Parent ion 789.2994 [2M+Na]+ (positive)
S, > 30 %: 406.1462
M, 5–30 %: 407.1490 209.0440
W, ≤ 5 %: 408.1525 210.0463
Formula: C20H19F2N5O
Instrument: Bruker timsTOF Pro 2
Collision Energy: stepped 20/40/60 eV
Ccs: 260.6
